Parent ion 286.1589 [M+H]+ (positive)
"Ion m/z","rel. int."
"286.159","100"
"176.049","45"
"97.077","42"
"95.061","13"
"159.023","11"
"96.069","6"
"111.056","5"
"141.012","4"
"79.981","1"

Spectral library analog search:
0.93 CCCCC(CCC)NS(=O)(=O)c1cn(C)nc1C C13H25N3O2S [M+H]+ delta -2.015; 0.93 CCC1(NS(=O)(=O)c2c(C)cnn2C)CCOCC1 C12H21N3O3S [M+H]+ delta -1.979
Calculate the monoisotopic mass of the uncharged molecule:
285.1511
What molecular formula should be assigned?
C13H23N3O2S
Rings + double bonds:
4
Compound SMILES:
CCC1CCCC(NS(=O)(=O)c2c(C)n[nH]c2C)C1
MS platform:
Bruker timsTOF Pro 2
CE:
stepped 20/40/60 eV
Collision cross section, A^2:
173.5
